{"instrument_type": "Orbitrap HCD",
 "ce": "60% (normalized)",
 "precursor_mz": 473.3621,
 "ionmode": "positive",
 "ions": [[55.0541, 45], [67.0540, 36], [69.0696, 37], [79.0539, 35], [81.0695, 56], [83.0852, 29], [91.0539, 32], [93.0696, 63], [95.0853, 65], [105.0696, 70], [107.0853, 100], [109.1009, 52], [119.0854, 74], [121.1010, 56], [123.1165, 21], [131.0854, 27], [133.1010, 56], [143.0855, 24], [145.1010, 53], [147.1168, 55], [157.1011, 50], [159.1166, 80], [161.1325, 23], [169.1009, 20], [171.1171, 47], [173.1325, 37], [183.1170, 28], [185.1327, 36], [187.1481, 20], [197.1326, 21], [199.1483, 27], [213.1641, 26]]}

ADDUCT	[M+H-2H2O]+
NEUTRAL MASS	508.3764
PRECURSOR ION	C30H49O4+
FRAGMENTS	159.1166 C12H15+; 119.0854 C9H11+; 107.0853 C8H11+; 105.0696 C8H9+; 95.0853 C7H11+
FORMULA	C30H52O6
CLASS	Prenol lipids / Triterpenoids
SMILES	CC(C)(O)C(O)CCC(CO)C1CCC2(C)C3=C(CC(O)C12C)C1(C)CC(O)C(O)C(C)(C)C1CC3
NAME	Fasciculol C
